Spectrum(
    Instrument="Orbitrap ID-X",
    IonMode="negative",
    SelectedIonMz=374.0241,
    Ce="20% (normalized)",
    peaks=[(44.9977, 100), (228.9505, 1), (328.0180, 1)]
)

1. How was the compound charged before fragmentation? [M+HCOO]-
2. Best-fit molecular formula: C13H16BrNO4
3. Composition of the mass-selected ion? C14H17BrNO6-
4. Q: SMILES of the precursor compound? COc1cc(Br)cc(C(=O)N2CC(O)CC2CO)c1
